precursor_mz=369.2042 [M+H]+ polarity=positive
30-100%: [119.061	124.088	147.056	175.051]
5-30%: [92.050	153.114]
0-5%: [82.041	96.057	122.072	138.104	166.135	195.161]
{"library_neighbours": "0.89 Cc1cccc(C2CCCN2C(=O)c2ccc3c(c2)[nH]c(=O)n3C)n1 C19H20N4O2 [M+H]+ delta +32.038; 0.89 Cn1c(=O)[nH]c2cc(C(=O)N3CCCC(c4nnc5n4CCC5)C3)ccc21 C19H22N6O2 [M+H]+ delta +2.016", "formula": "C19H24N6O2", "fragments": "175.051 C9H7N2O2+, 147.056 C8H7N2O+, 124.088 C6H10N3+", "smiles": "CC(C)n1cnnc1C1CCCN(C(=O)c2ccc3[nH]c(=O)n(C)c3c2)C1", "instrument": "Bruker timsTOF Pro 2", "collision_energy": "60 eV", "ccs": "194.9"}
